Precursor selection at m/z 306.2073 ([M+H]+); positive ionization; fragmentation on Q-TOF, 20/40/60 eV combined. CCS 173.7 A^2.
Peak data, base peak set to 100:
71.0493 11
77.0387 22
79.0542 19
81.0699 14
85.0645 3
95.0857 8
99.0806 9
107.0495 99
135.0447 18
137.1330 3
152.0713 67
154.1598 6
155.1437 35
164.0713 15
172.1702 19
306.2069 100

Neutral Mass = 305.1991
Precursor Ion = C18H28NO3+
Fragments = 172.1702 C10H22NO+, 155.1437 C10H19O+, 152.0713 C8H10NO2+, 107.0495 C7H7O+, 77.0387 C6H5+
Diagnostic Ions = 77.0387 = phenyl
Formula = C18H27NO3
Smiles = CC(C)(C)C1OCCCC1CNC(=O)Cc1ccccc1O
